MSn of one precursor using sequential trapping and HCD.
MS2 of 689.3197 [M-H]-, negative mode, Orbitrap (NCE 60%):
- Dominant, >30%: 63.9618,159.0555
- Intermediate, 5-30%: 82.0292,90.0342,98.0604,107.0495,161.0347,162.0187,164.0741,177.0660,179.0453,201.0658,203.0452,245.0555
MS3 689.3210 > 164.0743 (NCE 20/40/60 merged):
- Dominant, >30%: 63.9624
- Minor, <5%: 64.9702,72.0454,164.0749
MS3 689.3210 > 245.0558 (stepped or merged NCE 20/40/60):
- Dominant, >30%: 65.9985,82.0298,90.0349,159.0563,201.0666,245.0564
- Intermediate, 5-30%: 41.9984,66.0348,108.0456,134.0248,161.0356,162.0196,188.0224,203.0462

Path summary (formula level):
C34H49N4O9S- -(C28H35N3O7)-> C6H14NO2S-
Formula	C34H50N4O9S
Class	Phenylpropanoids and polyketides / Macrolide lactams
Name	Dalfopristin
Smiles	CCN(CC)CCS(=O)(=O)C1CCN2C(=O)c3coc(n3)CC(=O)CC(O)C=C(C)C=CCNC(=O)C=CC(C)C(C(C)C)OC(=O)C12
